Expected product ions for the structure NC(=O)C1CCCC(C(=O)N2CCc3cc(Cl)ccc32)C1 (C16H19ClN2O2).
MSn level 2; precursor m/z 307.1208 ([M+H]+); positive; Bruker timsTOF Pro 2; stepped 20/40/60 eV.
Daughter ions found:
Strong [above 30% of base peak] at m/z 290.095 [C16H17ClNO2+].
Medium [5-30%] at m/z 180.022 [C9H7ClNO+] / 154.087 [C8H12NO2+] / 262.100 [C15H17ClNO+] / 162.011 [C9H5ClN+] / 152.027 [C8H7ClN+] / 117.058 [C8H7N+] / 126.092 [C7H12NO+].
